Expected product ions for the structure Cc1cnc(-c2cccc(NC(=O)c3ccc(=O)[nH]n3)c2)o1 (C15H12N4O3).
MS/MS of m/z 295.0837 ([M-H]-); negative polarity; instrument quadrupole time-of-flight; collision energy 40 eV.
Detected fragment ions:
strong (>30%): 95.0250
medium (5-30%): 197.0718 174.0565 173.0722 117.0453 92.9985 82.0294
weak (<5%): 167.0613 118.0294
CCS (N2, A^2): 264.8
